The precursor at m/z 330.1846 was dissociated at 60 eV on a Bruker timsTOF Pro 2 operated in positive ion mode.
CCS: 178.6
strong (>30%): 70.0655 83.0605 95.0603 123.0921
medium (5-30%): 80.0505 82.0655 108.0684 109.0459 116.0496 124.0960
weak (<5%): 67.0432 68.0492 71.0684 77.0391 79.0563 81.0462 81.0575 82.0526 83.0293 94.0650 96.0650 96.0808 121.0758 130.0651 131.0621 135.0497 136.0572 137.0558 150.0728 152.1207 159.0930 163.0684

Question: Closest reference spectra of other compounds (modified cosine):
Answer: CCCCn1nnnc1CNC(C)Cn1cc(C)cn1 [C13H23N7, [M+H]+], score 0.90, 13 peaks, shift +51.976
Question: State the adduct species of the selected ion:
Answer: [M+H]+
Question: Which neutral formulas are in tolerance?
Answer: C13H21F2N7O (-0.7 ppm), C16H20FN7 (+2.7 ppm), C15H30ClF2NS (+5.4 ppm), C12H29Cl2N5O (+7.3 ppm), C13H24FN7S (-7.5 ppm); 33 CHNOPSFCl formulas within 10 ppm
Question: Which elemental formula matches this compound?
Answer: C16H20FN7
Question: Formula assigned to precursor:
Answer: C16H21FN7+
Question: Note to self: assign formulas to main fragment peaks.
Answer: 123.0921 C7H11N2+, 95.0603 C5H7N2+, 83.0605 C4H7N2+
Question: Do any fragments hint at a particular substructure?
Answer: 109.0459 = fluorobenzyl, 77.0391 = phenyl
Question: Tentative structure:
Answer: Cc1ccc(F)c(-n2nnnc2CNC(C)Cn2cc(C)cn2)c1
